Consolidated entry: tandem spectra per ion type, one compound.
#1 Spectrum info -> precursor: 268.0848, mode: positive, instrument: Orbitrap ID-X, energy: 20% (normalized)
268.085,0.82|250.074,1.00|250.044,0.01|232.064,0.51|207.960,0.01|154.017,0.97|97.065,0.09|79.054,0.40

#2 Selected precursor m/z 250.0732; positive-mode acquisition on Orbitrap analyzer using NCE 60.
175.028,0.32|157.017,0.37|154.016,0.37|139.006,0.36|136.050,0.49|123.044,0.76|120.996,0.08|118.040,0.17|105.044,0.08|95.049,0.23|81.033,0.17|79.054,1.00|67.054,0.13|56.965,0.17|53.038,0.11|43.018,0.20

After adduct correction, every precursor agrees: 267.0775 from 268.0848 as [M+H]+, 267.0765 from 250.0732 as [M+H-H2O]+.
Formula	C12H14ClN3O2
Fragments	from the [M+H]+ precursor, 250.074 C12H13ClN3O+, 232.064 C12H11ClN3+, 154.017 C6H5ClN3+, 97.065 C6H9O+, 79.054 C6H7+
Smiles	C1(n2ccc3c(Cl)ncnc32)CC(O)C(CO)C1
Name	(1S,2S,4R)-4-(4-Chloro-7H-pyrrolo[2,3-d]pyrimidin-7-yl)-2-(hydroxymethyl)cyclopentan-1-ol
